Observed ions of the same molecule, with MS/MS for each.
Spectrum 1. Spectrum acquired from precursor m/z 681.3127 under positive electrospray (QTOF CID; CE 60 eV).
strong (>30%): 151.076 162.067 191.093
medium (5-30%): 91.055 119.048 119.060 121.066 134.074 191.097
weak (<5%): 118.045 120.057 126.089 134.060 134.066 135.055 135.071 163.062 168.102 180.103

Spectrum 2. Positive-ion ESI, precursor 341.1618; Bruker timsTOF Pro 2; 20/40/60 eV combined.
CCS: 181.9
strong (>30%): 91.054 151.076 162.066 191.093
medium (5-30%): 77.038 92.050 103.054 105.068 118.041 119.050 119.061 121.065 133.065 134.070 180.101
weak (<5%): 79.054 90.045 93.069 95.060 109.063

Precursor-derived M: 340.1527 from 681.3127 as [2M+H]+; 340.1545 from 341.1618 as [M+H]+.
Formula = C18H20N4O3
Fragments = from the [M+H]+ precursor, 191.093 C9H11N4O+, 162.066 C8H8N3O+, 151.076 C9H11O2+, 121.065 C8H9O+, 91.054 C7H7+
Smiles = COc1ccccc1C(CO)NCc1nc(-c2cc(C)ccn2)no1
